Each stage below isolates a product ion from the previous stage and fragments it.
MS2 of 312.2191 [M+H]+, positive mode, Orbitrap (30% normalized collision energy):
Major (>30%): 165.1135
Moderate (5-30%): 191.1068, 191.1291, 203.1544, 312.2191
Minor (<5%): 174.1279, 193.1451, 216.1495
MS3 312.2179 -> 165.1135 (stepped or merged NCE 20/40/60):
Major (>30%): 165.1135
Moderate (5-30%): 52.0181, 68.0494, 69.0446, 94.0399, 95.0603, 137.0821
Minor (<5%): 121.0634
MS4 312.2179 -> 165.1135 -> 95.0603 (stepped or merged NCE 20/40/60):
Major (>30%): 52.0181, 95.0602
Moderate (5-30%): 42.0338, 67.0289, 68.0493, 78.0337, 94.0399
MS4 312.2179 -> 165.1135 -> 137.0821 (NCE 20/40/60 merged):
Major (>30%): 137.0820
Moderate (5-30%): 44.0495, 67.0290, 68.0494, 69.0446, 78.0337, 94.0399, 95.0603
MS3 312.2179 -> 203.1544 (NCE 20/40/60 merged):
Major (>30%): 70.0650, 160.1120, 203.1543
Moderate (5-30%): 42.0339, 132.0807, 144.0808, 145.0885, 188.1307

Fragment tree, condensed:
C18H26N5+ -(C10H13N)-> C8H13N4+ -(C3H6N2)-> C5H7N2+
C18H26N5+ -(C10H13N)-> C8H13N4+ -(C2H4)-> C6H9N4+
1. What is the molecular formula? C18H25N5
2. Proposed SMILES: CCNc1ccnc(N2CCN(CCc3ccccc3)CC2)n1
